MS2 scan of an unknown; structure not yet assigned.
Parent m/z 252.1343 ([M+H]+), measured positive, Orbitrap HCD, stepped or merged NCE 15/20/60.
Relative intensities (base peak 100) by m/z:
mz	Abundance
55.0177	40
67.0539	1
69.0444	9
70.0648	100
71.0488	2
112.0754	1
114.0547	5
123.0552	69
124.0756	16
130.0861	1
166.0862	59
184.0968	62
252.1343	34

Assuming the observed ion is [M+H]+, M is 252.1343 - 1.0073 = 251.1270 Da.
Note: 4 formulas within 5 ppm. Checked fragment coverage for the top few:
C12H17N3O3 +0.1 ppm, 100%
C10H19F2N3S +1.0 ppm, 47%
C7H18ClN7O +3.5 ppm, 58%
C9H18FN3O4 -4.4 ppm, 44%
Anyone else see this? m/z 114.0547 fits C5H8NO2+ from C12H17N3O3 but nothing from C7H18ClN7O.
Note: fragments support C12H17N3O3 best. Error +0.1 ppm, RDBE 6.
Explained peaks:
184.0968 C9H14NO3+, loss of C3H4N2
166.0862 C9H12NO2+, loss of C3H6N2O
124.0756 C7H10NO+, loss of C5H8N2O2
123.0552 C6H7N2O+, loss of C6H11NO2
70.0648 C4H8N+, loss of C8H10N2O3; pyrrolinium (proline/pyrrolidine immonium)
69.0444 C3H5N2+, loss of C9H13NO3
55.0177 C3H3O+, loss of C9H15N3O2
Product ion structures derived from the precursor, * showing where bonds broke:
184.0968 *CCC(=O)N1CCCC1CC(=O)O
166.0862 *CCC(=O)N1CCCC1CC(*)=O
123.0552 *C(=O)CCn1cccn1
70.0648 *C1CCCN1*
Result: 2-{1-[3-(1H-pyrazol-1-yl)propanoyl]pyrrolidin-2-yl}acetic acid | C12H17N3O3 | O=C(O)CC1CCCN1C(=O)CCn1cccn1
